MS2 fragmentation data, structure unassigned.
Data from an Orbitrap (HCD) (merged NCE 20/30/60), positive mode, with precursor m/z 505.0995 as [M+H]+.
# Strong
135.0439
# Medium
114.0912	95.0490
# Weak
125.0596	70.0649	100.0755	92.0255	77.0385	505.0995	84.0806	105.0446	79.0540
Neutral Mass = 504.0910
Precursor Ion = C23H26IN2O3+
Fragments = 135.0439 C8H7O2+, 114.0912 C6H12NO+, 100.0755 C5H10NO+, 95.0490 C6H7O+, 70.0649 C4H8N+
Diagnostic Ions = 135.0439 = methylenedioxybenzyl or methoxybenzoyl, 100.0755 = methylene-morpholinium, 77.0385 = phenyl
Formula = C23H25IN2O3
Rdbe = 12
Class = Benzoylindoles
Groups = ketone, methoxy, tertiary amine, benzene ring, indole, morpholine
Smiles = COc1ccc(C(=O)c2c(C)n(CCN3CCOCC3)c3cc(I)ccc23)cc1
